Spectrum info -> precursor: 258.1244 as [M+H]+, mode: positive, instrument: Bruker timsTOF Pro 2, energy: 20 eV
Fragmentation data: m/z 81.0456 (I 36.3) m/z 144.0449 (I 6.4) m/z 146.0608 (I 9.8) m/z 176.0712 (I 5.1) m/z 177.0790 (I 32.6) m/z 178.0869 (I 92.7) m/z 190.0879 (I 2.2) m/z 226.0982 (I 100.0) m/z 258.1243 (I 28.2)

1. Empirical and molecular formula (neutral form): C14H15N3O2
2. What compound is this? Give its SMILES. c1cc2c(cc1C(=O)OC)CCN2Cc1cc[nH]n1
